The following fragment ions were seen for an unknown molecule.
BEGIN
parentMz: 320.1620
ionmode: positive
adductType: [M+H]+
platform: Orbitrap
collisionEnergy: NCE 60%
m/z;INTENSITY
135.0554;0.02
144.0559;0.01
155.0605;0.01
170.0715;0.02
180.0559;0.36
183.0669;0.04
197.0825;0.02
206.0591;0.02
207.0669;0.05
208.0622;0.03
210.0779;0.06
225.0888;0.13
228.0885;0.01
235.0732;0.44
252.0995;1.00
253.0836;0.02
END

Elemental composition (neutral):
C17H17N7
Contained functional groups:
aniline nitrogen; pyridine; pyrazole; pyrimidine
Which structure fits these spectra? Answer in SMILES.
Nc1ncnc2c1c(-c1cnc3[nH]ccc3c1)nn2C1CCCC1
